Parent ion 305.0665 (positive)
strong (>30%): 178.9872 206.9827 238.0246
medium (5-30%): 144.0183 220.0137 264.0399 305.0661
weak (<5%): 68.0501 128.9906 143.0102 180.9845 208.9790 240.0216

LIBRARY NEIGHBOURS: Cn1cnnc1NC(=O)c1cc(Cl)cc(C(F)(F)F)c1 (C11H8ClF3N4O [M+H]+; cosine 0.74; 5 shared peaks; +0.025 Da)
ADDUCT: [M+H]+
CANDIDATE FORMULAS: C13H12ClF3N2O (+0.7 ppm), C9H13N4O6P (+6.4 ppm), C10H12F4O6 (+7.3 ppm); 66 CHNOPSFCl formulas within 10 ppm
FORMULA: C13H12ClF3N2O
FRAGMENTS: 264.0399 C11H10ClF3NO+, 238.0246 C9H8ClF3NO+, 220.0137 C9H6ClF3N+, 206.9827 C8H3ClF3O+, 178.9872 C7H3ClF3+
SMILES: CC(CC#N)N(C)C(=O)c1cc(Cl)cc(C(F)(F)F)c1
NAME: 3-chloro-N-(1-cyanopropan-2-yl)-N-methyl-5-(trifluoromethyl)benzamide
INSTRUMENT: Bruker timsTOF Pro 2
COLLISION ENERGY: stepped 20/40/60 eV
CCS: 166.2
